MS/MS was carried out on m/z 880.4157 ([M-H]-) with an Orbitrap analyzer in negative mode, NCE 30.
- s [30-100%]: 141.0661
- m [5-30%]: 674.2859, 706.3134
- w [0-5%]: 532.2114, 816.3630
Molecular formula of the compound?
C49H55N9O7
double_bond_equivalents:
27
How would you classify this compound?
Carboxylic acids and derivatives / Amino acids, peptides, and analogues
Substructure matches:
amide; methoxy; carbamate; benzene ring; indole; pyrrolidine; imidazole
Putative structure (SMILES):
COC(=O)NC(C(=O)N1CCCC1c1ncc(-c2ccc3c(c2)OC(c2ccccc2)n2c-3cc3cc(-c4cnc(C5CCCN5C(=O)C(NC(=O)OC)C(C)C)[nH]4)ccc32)[nH]1)C(C)C
What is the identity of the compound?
Elbasvir
